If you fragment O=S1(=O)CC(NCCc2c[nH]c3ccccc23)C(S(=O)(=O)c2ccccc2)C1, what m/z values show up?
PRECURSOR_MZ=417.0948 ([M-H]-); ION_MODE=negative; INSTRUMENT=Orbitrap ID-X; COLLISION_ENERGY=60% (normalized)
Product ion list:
TALL [over 30%]: 63.962, 120.044, 141.000, 185.107 | MEDIUM [5 to 30%]: 64.970, 129.057, 130.065, 147.055
